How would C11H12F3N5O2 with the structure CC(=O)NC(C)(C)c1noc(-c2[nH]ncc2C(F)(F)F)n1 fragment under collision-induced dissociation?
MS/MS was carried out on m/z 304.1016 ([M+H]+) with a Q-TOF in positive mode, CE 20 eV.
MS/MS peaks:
Large | 163.012,245.065 [C9H8F3N4O+],262.091 [C9H11F3N5O+]
Medium | 83.061 [C4H7N2+],100.076 [C5H10NO+],304.102 [C11H13F3N5O2+]
Small | 225.057 [C9H7F2N4O+],244.080 [C9H9F3N5+]
Collision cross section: 162.3
